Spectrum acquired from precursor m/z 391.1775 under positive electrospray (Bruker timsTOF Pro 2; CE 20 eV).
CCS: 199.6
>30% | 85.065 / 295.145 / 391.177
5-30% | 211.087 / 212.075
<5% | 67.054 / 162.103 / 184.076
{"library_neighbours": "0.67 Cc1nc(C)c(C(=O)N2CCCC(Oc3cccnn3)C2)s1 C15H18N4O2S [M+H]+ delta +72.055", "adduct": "[M+H]+", "formula": "C22H22N4O3", "fragments": "295.145 C18H19N2O2+, 211.087 C13H11N2O+, 85.065 C5H9O+", "groups": "amide; benzene ring", "smiles": "O=C(c1nc(-c2ccccc2)oc1C1CC1)N(CC1CCCO1)c1ccnnc1"}
